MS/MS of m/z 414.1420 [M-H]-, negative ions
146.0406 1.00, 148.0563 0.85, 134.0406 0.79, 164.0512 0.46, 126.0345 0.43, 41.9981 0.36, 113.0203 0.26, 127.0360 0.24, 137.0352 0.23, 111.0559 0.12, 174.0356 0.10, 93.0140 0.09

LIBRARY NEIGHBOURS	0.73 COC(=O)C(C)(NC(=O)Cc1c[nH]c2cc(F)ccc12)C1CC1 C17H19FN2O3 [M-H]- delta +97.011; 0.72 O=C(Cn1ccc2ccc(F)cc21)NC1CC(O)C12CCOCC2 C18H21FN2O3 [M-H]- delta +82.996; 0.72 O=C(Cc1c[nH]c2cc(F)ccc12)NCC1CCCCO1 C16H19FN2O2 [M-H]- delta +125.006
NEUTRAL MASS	415.1508
CANDIDATE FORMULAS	C13H27Cl2N7O4 (-2.1 ppm), C21H26N3O2PS (+2.3 ppm), C13H22N9O5P (+2.7 ppm), C22H20F3N3O2 (-3.6 ppm); 71 CHNOPSFCl formulas within 5 ppm
FORMULA	C22H20F3N3O2
FRAGMENTS	164.0512 C9H7FNO-; 148.0563 C9H7FN-; 146.0406 C9H5FN-; 134.0406 C8H5FN-; 126.0345 C9H4N-
GROUPS	amide; lactam; benzene ring; indole; aryl fluoride
SMILES	O=C(Cc1c[nH]c2ccc(F)cc12)NC1CCCN(Cc2ccc(F)cc2F)C1=O
INSTRUMENT	Orbitrap ID-X
COLLISION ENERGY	60% (normalized)
